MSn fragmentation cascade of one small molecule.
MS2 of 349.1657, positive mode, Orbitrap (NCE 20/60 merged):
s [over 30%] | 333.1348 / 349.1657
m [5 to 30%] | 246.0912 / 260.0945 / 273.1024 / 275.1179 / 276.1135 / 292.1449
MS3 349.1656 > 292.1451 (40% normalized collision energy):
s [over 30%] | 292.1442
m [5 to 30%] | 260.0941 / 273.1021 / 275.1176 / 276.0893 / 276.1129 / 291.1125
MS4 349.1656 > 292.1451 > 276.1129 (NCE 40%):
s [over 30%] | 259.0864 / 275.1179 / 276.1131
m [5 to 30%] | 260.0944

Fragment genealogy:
C20H21N4O2+ -(C2H3NO)-> C18H18N3O+ -(CH4)-> C17H14N3O+
What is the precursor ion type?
[M+H]+
Which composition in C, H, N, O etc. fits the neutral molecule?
C20H20N4O2
Chemical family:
Organoheterocyclic compounds > Pyridines and derivatives > Bipyridines and oligopyridines
Enter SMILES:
CCc1c(-c2ccc(C(=O)NC)nc2)cnc(N)c1-c1ccc(O)cc1
